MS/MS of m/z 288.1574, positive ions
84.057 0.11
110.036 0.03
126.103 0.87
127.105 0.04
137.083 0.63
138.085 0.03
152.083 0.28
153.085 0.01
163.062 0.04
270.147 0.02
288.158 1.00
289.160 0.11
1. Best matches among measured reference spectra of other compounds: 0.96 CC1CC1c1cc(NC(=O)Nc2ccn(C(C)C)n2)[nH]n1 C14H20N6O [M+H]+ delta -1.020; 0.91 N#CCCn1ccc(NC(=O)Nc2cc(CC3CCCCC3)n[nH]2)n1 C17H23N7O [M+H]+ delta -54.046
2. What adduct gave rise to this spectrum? [M+H]+
3. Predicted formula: C13H17N7O
4. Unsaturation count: 9
5. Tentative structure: CC(C)c1cc(NC(=O)Nc2ccn(CCC#N)n2)[nH]n1
6. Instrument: Bruker timsTOF Pro 2
7. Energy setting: 20 eV
8. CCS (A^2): 167.2
